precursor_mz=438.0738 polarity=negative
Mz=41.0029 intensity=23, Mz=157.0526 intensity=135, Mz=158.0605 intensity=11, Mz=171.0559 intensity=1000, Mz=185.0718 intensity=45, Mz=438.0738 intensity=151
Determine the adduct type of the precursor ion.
[M-H]-
State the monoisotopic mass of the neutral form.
439.0814
Candidate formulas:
C19H16F3N3O4S (-0.6 ppm), C13H16ClF2N7O6 (-1.8 ppm), C12H16F3N9O2S2 (-2.2 ppm), C19H14ClF4N5O (-2.8 ppm), C12H21F3N3O7PS (+4.7 ppm); 152 CHNOPSFCl formulas within 5 ppm
Proposed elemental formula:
C19H16F3N3O4S
Putative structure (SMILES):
O=c1ccc(-c2ccccc2)nn1CCNS(=O)(=O)c1ccc(OC(F)(F)F)cc1
Instrument:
Orbitrap ID-X
CE:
stepped or merged NCE 20/30/60
